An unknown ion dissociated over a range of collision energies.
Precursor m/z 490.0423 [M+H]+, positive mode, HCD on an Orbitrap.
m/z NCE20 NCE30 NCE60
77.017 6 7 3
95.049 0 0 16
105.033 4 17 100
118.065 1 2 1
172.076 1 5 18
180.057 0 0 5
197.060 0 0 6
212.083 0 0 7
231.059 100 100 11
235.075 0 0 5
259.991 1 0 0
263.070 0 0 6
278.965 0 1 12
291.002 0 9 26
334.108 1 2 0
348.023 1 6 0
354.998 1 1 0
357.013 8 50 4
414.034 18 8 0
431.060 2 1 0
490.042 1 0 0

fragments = 414.034 C20H17BrNO4+; 357.013 C18H14BrO3+; 231.059 C12H11N2OS+; 172.076 C11H10NO+
formula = C21H20BrN3O4S
smiles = COc1cc(C2NC(=S)NC(c3ccccc3)=C2C(C)=O)cc(Br)c1OCC(N)=O
